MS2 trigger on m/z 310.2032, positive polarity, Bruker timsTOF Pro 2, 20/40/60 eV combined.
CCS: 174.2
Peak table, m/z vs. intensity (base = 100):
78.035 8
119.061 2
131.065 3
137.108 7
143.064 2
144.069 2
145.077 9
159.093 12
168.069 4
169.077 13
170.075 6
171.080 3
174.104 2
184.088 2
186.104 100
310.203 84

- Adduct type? [M+H]+
- Mass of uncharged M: 309.1953
- Give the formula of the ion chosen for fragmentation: C18H24N5+
- Note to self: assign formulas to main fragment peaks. 186.104 C11H12N3+; 169.077 C11H9N2+; 159.093 C10H11N2+
- What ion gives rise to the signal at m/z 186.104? C11H12N3+
- Assign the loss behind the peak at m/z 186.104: C7H12N2
- MolecularFormula: C18H23N5
- rdbe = 10
- What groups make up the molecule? tertiary amine, nitrile, pyridine, piperidine, pyrazole
- Write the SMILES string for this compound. n1ccccc1-n1nc(C)c(CN2CCCC(C)(C#N)C2)c1C
